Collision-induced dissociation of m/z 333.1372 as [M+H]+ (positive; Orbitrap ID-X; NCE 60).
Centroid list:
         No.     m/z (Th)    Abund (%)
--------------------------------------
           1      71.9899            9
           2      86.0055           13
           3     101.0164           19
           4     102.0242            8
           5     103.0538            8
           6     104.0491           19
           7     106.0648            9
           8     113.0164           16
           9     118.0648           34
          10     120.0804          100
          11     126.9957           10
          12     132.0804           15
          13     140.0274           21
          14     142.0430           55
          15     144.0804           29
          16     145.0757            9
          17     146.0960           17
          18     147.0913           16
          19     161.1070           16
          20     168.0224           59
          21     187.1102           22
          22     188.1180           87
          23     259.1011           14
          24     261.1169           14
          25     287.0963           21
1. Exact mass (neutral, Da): 332.1307
2. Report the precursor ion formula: C16H21N4O2S+
3. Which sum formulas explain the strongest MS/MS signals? 168.0224 C6H6N3OS+, 144.0804 C10H10N+, 142.0430 C5H8N3S+, 120.0804 C8H10N+, 118.0648 C8H8N+
4. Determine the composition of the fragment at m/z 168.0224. C6H6N3OS+
5. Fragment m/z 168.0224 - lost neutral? C10H15NO
6. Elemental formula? C16H20N4O2S
7. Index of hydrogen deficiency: 9
8. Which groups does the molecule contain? ester, aniline nitrogen, benzene ring, piperazine, thiazole
9. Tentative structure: c1cccc(N2CCN(c3nc(N)c(C(=O)OCC)s3)CC2)c1
